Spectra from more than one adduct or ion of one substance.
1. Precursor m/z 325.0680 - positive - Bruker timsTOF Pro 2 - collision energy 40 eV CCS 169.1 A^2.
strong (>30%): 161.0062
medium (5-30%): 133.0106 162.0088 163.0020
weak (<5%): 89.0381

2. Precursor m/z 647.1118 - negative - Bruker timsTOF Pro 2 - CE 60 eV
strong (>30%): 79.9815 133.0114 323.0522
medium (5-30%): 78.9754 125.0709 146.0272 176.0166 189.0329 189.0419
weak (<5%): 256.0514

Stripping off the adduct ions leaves 324.0607 from 325.0680 as [M+H]+; 324.0595 from 647.1118 as [2M-H]-.
Question: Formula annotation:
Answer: C14H16N2O3S2
Question: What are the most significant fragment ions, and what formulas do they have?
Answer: from the [M+H]+ precursor, 161.0062 C9H5OS+, 133.0106 C8H5S+
Question: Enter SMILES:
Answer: NS(=O)(=O)CC1CCN(C(=O)c2cc3ccccc3s2)C1
